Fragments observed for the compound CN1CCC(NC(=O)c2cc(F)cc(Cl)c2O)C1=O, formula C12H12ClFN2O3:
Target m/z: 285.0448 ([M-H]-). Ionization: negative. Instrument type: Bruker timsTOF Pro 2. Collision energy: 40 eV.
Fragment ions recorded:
strong (>30%): 89.003 109.009 144.986
medium (5-30%): 285.045
weak (<5%): 143.979 169.980 186.011
